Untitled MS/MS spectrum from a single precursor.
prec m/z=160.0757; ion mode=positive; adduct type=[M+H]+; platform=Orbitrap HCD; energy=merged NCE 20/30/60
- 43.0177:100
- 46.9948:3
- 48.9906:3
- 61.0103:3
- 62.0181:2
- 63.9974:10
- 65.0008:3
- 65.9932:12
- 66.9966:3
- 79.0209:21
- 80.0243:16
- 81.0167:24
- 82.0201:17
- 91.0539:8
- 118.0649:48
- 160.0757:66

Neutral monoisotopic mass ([M+H]+): 160.0757 - 1.0073 = 159.0684 Da
There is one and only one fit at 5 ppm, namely C10H9NO (error +0.1 ppm, RDBE 7).
Assign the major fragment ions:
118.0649 C8H8N+, loss of C2H2O
43.0177 C2H3O+, loss of C8H7N
Candidate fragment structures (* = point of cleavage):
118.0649 *c1c[nH]c2ccccc12
So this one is 3-Acetylindole, C10H9NO, with SMILES CC(=O)c1c[nH]c2ccccc12.
Compound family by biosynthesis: Alkaloids / Tryptophan alkaloids / Simple indole alkaloids
